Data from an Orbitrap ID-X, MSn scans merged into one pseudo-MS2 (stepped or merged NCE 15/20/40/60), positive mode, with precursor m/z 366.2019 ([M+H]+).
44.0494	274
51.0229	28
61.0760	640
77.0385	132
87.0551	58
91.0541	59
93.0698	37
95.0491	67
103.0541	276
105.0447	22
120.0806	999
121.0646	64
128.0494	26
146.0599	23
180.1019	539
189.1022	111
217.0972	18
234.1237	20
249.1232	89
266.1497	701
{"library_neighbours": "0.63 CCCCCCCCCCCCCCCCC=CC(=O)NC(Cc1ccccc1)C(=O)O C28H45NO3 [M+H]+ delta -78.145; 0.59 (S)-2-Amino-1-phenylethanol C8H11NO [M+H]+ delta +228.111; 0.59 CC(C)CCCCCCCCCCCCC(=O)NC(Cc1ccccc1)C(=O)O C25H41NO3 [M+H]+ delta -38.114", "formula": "C18H27N3O5", "fragments": "266.1497 C13H20N3O3+; 120.0806 C8H10N+; 61.0760 C2H9N2+", "smiles": "COC(=O)C(Cc1ccccc1)NC(=O)NCCNC(=O)OC(C)(C)C"}
